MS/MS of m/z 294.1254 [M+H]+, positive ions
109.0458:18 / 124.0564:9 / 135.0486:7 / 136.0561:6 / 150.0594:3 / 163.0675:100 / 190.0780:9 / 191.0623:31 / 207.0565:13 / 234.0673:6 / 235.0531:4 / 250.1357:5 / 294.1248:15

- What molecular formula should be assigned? C14H16FN3O3
- Characteristic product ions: 109.0458 = fluorobenzyl
- Note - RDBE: 8
- Detected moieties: amide; benzene ring; aryl fluoride
- Give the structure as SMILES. CCCNC(=O)Cn1c(Cc2ccc(F)cc2)noc1=O
- Which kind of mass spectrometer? Bruker timsTOF Pro 2
- CE: 20 eV
- CCS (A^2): 159.2
